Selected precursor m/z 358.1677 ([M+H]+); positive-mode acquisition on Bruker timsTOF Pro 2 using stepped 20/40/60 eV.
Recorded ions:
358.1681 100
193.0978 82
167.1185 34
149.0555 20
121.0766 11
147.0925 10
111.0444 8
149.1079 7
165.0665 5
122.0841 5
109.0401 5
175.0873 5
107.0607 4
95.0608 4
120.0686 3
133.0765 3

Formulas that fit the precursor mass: C18H20FN5O2 (+0.9 ppm), C10H21F6N5O2 (+1.3 ppm), C17H25ClFN3O2 (-4.2 ppm), C12H27N3O7S (+9.7 ppm); 52 CHNOPSFCl formulas within 10 ppm
Give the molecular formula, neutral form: C18H20FN5O2
Neutral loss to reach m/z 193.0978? C8H8FN3
Which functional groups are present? amide; benzene ring; imidazole; aryl fluoride
Structure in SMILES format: Cn1ccnc1C1OCCCC1C(=O)NCc1nc2cc(F)ccc2[nH]1
Compound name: (2R,3R)-N-[(5-fluoro-1H-1,3-benzodiazol-2-yl)methyl]-2-(1-methyl-1H-imidazol-2-yl)oxane-3-carboxamide
